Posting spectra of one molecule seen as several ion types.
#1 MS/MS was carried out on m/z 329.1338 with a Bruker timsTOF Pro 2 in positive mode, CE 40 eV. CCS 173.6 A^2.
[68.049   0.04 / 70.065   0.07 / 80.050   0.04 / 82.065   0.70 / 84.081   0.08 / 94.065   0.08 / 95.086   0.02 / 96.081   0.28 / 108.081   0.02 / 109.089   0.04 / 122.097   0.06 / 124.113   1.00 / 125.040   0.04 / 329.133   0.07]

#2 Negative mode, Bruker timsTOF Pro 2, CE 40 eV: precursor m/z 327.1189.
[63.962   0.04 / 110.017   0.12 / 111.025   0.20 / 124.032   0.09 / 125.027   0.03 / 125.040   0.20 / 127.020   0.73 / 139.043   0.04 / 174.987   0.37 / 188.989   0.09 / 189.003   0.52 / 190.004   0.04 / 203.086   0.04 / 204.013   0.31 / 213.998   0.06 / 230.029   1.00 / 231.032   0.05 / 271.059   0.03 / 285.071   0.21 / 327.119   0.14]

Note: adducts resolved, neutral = 328.1265 from 329.1338 as [M+H]+, 328.1262 from 327.1189 as [M-H]-.
Neutral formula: C15H21FN2O3S
Identify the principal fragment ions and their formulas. from the [M+H]+ precursor, 124.113 C8H14N+, 96.081 C6H10N+, 94.065 C6H8N+, 84.081 C5H10N+, 82.065 C5H8N+
Propose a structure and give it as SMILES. C=CCN1CCC(NS(=O)(=O)c2ccc(F)c(OC)c2)CC1
